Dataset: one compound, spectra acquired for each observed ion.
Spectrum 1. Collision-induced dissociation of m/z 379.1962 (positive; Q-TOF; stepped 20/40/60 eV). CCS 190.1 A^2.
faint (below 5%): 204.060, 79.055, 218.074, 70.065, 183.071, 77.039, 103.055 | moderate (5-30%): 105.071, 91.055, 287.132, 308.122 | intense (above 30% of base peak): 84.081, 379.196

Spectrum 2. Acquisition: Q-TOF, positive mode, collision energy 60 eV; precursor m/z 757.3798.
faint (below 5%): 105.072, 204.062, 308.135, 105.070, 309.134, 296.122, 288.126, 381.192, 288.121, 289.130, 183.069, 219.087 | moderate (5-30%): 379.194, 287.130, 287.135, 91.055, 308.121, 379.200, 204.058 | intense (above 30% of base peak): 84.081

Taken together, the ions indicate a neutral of 378.1889 from 379.1962 as [M+H]+; 378.1863 from 757.3798 as [2M+H]+.
formula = C22H26N4S
fragments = from the [M+H]+ precursor, 308.122 C18H18N3S+; 287.132 C15H19N4S+; 105.071 C8H9+; 91.055 C7H7+; 84.081 C5H10N+
smiles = c1ccc(CCSc2nnc(CN3CCCC3)n2Cc2ccccc2)cc1
